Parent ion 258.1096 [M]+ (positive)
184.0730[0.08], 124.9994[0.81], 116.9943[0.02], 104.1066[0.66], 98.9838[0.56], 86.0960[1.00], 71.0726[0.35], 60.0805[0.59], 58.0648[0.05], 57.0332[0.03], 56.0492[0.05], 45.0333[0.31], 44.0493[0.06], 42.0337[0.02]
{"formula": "C8H21NO6P+", "fragments": "124.9994 C2H6O4P+; 104.1066 C5H14NO+; 98.9838 H4O4P+; 86.0960 C5H12N+; 60.0805 C3H10N+", "diagnostic_ions": "184.0730 = phosphocholine head group, 104.1066 = choline, 60.0805 = protonated trimethylamine, 58.0648 = dimethyliminium", "class": "Glycerophosphocholines", "name": "Choline Alfoscerate", "smiles": "OCC(O)COP(=O)(O)OCC[N+](C)(C)C", "reported_from": "Homo sapiens, Caenorhabditis elegans", "instrument": "Orbitrap ID-X", "collision_energy": "60% (normalized)"}
